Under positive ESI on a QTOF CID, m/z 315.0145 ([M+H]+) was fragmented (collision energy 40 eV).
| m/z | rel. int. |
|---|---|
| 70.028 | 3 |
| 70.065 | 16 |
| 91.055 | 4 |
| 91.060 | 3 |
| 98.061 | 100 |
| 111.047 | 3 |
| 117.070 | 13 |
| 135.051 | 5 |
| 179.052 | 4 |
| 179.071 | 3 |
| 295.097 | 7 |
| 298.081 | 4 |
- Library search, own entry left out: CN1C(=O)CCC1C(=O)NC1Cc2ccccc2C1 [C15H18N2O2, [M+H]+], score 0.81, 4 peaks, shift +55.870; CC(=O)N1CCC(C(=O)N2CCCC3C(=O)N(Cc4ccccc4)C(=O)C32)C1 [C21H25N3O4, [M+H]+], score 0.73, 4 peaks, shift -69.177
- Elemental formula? C12H12BrFN2O2
- Name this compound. N-(3-bromo-4-fluorophenyl)-1-methyl-5-oxopyrrolidine-3-carboxamide
- What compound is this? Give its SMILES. C1C(=O)N(C)CC1C(=O)Nc1ccc(F)c(Br)c1
